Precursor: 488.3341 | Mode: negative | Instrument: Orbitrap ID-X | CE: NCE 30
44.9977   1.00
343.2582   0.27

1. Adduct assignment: [M+HCOO]-
2. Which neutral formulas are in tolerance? C23H45N3O5 (-0.1 ppm), C19H41F4N7 (-0.1 ppm), C24H49N3S2 (-2.0 ppm), C24H41N7O (-3.1 ppm); 9 CHNOPSFCl formulas within 5 ppm
3. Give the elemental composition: C23H45N3O5
4. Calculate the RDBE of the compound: 3
5. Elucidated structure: CC(C)(C)NC(=O)N(CCCCCCN1CC(O)C(O)C(O)C1CO)C1CCCCC1
